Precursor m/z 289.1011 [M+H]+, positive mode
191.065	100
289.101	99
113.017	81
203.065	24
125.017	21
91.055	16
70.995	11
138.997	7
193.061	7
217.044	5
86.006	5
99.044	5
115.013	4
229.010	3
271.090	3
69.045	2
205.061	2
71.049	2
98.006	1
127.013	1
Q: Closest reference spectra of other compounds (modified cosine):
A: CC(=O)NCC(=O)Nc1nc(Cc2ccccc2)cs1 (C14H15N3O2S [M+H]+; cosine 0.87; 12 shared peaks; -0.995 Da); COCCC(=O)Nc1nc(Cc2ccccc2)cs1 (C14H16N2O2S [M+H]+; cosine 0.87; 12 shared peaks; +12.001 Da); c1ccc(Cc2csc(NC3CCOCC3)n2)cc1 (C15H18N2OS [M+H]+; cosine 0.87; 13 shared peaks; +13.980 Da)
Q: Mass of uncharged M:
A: 288.0932
Q: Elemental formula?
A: C15H16N2O2S
Q: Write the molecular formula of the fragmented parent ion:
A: C15H17N2O2S+
Q: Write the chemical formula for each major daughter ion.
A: 203.065 C11H11N2S+, 191.065 C10H11N2S+, 113.017 C4H5N2S+
Q: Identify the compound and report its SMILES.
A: O=C(Nc1nc(Cc2ccccc2)cs1)C1CCOC1
Q: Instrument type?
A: Bruker timsTOF Pro 2
Q: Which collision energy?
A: 20/40/60 eV combined
Q: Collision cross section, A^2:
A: 166.5
